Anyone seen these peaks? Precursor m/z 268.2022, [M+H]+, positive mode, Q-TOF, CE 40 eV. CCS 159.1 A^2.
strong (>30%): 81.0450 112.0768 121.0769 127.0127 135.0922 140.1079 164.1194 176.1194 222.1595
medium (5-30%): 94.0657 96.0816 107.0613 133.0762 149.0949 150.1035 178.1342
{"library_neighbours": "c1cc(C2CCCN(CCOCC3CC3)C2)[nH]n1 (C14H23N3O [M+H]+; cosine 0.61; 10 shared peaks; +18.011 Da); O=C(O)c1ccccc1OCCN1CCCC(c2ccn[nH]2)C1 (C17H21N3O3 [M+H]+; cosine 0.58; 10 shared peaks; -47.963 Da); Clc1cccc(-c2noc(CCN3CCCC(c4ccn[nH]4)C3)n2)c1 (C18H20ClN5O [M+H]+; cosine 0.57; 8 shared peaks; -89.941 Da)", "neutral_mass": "267.1947", "candidate_formulas": "C14H25N3O2 (+0.9 ppm), C7H25N9S (-1.6 ppm), C7H22FN9O (+6.7 ppm); 5 CHNOPSFCl formulas within 10 ppm", "formula": "C14H25N3O2", "smiles": "CCOC(CN1CCCC(c2ccn[nH]2)C1)OCC"}
